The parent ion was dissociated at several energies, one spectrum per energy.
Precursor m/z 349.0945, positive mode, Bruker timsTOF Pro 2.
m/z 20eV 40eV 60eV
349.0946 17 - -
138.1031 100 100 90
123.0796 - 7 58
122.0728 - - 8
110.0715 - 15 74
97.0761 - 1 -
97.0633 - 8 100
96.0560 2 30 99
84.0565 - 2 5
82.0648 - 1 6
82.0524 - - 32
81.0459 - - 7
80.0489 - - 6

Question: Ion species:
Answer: [M+H]+
Question: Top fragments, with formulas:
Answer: 138.1031 C7H12N3+; 96.0560 C4H6N3+
Question: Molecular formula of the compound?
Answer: C13H15F3N4O2S
Question: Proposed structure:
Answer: Cc1nnc(C(NS(=O)(=O)c2cc(F)c(F)c(F)c2)C(C)C)[nH]1
